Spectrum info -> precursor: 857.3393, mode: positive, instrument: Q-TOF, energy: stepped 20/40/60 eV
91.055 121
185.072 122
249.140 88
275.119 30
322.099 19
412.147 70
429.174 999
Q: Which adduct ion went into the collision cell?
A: [2M+H]+
Q: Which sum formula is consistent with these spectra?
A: C25H21FN4O2
Q: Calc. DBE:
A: 17
Q: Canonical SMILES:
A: Cc1ccc(-c2nn(Cc3ccccc3)cc2C(=O)Nc2ccc(F)c(C(N)=O)c2)cc1
Q: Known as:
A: 1-benzyl-N-(3-carbamoyl-4-fluorophenyl)-3-(4-methylphenyl)-1H-pyrazole-4-carboxamide
